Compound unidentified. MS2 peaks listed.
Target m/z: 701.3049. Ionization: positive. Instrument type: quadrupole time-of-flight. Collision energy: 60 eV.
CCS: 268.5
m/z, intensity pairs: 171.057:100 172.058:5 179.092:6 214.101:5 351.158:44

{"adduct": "[2M+H]+", "formula": "C18H18N6O2", "smiles": "c1cc(-c2cn[nH]c2)ccc1C(=O)N1CCN(c2cnn(C)c2)C(=O)C1"}
